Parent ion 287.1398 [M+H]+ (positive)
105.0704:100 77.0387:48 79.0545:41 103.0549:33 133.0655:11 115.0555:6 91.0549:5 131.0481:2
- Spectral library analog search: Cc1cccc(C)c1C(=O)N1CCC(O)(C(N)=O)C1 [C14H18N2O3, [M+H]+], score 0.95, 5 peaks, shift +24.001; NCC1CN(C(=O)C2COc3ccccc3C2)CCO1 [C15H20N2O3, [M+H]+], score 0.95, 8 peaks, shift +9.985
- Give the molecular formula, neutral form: C16H18N2O3
- Identify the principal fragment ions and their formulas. 105.0704 C8H9+, 79.0545 C6H7+, 77.0387 C6H5+
- Do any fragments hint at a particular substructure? 91.0549 = benzyl/tropylium, 77.0387 = phenyl
- What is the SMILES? Cc1noc(C)c1CC(=O)NC1CCOc2ccccc21
- Which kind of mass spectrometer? Bruker timsTOF Pro 2
- Energy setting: 60 eV
- CCS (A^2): 173.4
